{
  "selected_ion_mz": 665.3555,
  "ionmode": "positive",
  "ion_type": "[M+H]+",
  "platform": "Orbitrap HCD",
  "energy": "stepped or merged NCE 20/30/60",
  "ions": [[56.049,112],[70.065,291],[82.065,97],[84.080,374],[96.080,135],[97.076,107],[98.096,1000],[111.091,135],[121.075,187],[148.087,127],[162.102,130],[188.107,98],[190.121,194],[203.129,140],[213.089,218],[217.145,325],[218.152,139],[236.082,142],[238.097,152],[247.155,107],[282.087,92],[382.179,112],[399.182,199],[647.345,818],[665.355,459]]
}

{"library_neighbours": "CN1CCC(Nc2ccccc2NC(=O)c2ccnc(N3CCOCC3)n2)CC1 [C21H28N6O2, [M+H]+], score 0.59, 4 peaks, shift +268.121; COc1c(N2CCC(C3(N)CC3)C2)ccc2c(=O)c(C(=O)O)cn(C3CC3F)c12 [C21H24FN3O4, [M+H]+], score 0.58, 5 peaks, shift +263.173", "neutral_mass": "664.3486", "formula": "C37H44N8O4", "class": "Organoheterocyclic compounds > Diazinanes > Piperazines", "groups": "lactam, alcohol, tertiary amine, pyridine, piperazine", "smiles": "CC1CN(C2COC2)CCN1c1ccc(Nc2cc(-c3ccnc(N4CCn5c(cc6c5CC(C)(C)C6)C4=O)c3CO)cn(C)c2=O)nc1", "name": "Fenebrutinib"}
